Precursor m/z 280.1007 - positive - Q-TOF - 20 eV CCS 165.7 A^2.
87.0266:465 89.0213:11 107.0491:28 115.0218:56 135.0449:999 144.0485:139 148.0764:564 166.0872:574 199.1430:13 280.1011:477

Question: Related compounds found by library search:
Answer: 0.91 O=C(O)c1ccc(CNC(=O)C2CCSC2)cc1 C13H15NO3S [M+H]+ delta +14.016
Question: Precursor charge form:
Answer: [M+H]+
Question: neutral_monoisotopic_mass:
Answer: 279.0929
Question: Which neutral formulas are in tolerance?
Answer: C7H17N7OS2 (-0.6 ppm), C14H17NO3S (+1.8 ppm), C9H18ClN5OS (+4.9 ppm), C8H18N5O2PS (+5.5 ppm); 24 CHNOPSFCl formulas within 10 ppm
Question: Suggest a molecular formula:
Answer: C14H17NO3S
Question: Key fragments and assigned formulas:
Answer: 166.0872 C9H12NO2+; 148.0764 C9H10NO+; 135.0449 C8H7O2+
Question: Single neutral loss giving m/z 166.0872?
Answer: C5H6OS
Question: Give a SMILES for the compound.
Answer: CN(Cc1ccc(C(=O)O)cc1)C(=O)C1CCSC1
